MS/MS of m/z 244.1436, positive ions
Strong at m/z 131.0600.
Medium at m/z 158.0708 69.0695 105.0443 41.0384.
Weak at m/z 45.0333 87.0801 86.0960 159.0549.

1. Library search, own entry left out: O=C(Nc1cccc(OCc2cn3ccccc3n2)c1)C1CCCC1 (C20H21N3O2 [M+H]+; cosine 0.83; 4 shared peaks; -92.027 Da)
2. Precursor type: [M+H-H2O]+
3. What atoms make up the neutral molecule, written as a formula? C14H19N3O2
4. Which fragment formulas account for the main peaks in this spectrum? 158.0708 C9H8N3+, 131.0600 C8H7N2+, 69.0695 C5H9+
5. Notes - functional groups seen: amide, alcohol, pyridine, imidazole
6. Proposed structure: CC(O)C(C)(C)NC(=O)Cc1cn2ccccc2n1
7. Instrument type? Orbitrap ID-X
8. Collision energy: NCE 60
